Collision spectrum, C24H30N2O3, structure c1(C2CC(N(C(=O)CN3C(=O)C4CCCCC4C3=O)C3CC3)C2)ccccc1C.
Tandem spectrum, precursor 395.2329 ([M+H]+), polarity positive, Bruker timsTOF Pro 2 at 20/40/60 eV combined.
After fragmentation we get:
{"MZ": [81.0702, 91.0548, 95.0497, 105.0706, 115.0549, 117.0707, 128.0627, 129.0705, 130.0785, 143.0863, 145.1021, 166.0870, 194.0819, 202.1596, 251.1394, 395.2336],
 "rel_int": [6, 12, 5, 41, 9, 22, 6, 10, 31, 7, 100, 43, 11, 30, 16, 44]}
